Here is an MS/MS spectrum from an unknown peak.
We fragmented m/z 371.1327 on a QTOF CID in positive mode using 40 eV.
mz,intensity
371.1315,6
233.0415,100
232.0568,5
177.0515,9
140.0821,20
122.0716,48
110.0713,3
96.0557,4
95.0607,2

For [M+H]+ the neutral molecule weighs 371.1327 - 1.0073 = 370.1254.
formula_candidates=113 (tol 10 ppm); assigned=C19H16F2N4O2; error=+3.5 ppm; rdbe=13
Candidate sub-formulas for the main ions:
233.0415 C13H7F2O2+, loss of C6H10N4
232.0568 C13H8F2NO+, loss of C6H9N3O
177.0515 C11H7F2+, loss of C8H10N4O2
122.0716 C6H8N3+, loss of C13H9F2NO2
96.0557 C4H6N3+, loss of C15H11F2NO2
This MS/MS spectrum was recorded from c1cc(C(=O)NC2CCc3ncnn3C2)ccc1Oc1ccc(F)c(F)c1, which has the formula C19H16F2N4O2.
